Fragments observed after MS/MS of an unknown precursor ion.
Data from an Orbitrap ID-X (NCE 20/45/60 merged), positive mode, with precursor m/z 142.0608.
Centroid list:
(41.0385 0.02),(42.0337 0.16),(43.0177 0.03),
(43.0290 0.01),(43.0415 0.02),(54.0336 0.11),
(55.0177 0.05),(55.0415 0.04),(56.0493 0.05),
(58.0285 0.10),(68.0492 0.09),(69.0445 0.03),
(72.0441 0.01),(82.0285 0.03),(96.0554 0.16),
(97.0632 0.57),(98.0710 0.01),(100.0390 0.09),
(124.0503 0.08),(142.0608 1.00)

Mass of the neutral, [M+H]+ basis: 142.0608 - 1.0073 = 141.0535 Da
A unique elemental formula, C5H7N3O2, is obtained at 5 ppm (-2.1 ppm; RDBE 4).
How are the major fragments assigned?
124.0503 C5H6N3O+, loss of water (H2O)
97.0632 C4H7N3+, loss of CHO2
96.0554 C4H6N3+, loss of formic acid (or H2O + CO) (CH2O2)
43.0177 C2H3O+, loss of C3H5N3O
All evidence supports C5H7N3O2 with the connectivity Cn1nncc1CC(=O)O.
